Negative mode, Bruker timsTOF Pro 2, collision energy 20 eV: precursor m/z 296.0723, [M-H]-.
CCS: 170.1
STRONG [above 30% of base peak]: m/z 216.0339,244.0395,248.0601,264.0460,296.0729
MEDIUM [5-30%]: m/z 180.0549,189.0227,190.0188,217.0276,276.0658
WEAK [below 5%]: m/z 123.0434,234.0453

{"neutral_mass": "297.0793", "formula": "C12H13ClFN5O", "rdbe": "8", "groups": "methoxy, aniline nitrogen, pyridine, pyrrolidine, aryl fluoride, aryl chloride", "smiles": "COC1CN(c2ncc(Cl)cc2F)CC1c1c[nH]nn1"}
